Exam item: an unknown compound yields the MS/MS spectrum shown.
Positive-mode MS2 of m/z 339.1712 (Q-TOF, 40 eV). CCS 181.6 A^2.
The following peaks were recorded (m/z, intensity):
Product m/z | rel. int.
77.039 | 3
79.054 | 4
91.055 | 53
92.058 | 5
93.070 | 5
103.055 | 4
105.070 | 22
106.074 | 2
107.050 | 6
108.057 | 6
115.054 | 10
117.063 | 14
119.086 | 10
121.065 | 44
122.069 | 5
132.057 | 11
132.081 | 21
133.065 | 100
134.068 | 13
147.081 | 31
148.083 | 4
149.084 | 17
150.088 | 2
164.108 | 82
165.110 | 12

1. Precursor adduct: [M+H]+
2. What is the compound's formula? C20H22N2O3
3. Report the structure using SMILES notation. COc1ccccc1C1CC1NC(=O)NC1c2ccccc2CC1O
